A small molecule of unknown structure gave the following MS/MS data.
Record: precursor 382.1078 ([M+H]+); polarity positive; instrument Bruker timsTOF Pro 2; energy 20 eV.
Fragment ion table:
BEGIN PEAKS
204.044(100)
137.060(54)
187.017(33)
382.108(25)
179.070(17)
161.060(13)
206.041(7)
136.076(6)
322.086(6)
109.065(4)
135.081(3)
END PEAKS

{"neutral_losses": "C2H4O2 (acetic acid) to 322.086", "formula": "C16H19N3O6S", "smiles": "COc1cccc(C(CC(=O)O)NS(=O)(=O)c2cnn3c2OCCC3)c1"}
